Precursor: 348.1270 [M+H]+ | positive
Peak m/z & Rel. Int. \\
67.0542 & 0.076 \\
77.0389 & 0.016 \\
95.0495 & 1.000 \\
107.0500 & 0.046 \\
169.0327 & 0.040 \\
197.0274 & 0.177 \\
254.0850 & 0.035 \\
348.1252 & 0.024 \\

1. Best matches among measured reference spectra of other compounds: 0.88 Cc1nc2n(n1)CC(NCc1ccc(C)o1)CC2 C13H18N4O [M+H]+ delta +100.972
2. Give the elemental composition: C18H21NO4S
3. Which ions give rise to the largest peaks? 197.0274 C9H9O3S+; 95.0495 C6H7O+; 67.0542 C5H7+
4. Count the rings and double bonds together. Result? 9
5. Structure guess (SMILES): Cc1ccc(S(C)(=O)=O)cc1C(=O)N(C1CC1)C(C)c1ccco1
6. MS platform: Bruker timsTOF Pro 2
7. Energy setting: 20/40/60 eV combined
8. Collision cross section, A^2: 191.9
